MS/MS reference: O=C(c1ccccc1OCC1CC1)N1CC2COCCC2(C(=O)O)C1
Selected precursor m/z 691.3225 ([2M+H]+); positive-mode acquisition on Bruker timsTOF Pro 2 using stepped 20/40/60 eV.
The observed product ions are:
121.0294 9 C7H5O2+
147.0824 5 C10H11O+
172.0966 17
292.1171 30
346.1628 100
Collision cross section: 264.7
